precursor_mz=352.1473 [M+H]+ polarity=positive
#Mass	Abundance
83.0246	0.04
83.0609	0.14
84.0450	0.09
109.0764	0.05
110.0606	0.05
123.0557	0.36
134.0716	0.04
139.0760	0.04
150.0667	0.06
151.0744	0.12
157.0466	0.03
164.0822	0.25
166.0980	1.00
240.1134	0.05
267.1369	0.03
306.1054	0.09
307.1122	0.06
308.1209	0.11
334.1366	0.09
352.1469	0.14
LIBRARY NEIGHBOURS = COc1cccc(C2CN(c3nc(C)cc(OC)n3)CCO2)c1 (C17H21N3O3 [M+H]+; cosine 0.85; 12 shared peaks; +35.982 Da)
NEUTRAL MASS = 351.1394
FORMULA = C17H19F2N3O3
PRECURSOR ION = C17H20F2N3O3+
FRAGMENTS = 166.0980 C8H12N3O+, 164.0822 C8H10N3O+, 123.0557 C6H7N2O+
GROUPS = methoxy; benzene ring; morpholine; pyrimidine
SMILES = COc1cc(C)nc(N2CCOC(c3ccc(OC(F)F)cc3)C2)n1
INSTRUMENT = Bruker timsTOF Pro 2
COLLISION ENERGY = 40 eV
CCS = 181.1
